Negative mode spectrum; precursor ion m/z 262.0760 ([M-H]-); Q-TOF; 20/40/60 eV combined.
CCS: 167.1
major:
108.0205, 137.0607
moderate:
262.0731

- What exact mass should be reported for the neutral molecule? 263.0825
- Which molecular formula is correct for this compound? C13H14ClN3O
- Main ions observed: 108.0205 C4H2N3O-
- Can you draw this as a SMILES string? CCC(=O)Nc1cnn(Cc2ccc(Cl)cc2)c1
